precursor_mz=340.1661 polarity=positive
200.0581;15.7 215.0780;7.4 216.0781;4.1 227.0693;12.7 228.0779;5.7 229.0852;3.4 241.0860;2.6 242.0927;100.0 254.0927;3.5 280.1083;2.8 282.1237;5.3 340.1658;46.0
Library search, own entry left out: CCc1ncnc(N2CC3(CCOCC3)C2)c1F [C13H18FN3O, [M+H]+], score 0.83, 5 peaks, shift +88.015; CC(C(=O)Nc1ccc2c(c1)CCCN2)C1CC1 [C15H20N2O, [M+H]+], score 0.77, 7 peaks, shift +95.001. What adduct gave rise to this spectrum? [M+H]+. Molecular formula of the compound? C19H21N3O3. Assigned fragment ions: 242.0927 C13H12N3O2+, 228.0779 C12H10N3O2+, 200.0581 C11H8N2O2+. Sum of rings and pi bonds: 11. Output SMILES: COc1cc(OC)c2ncc(C#N)c(N3CCC4OCCC4C3)c2c1. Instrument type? Bruker timsTOF Pro 2. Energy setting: 40 eV. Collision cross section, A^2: 180.9.
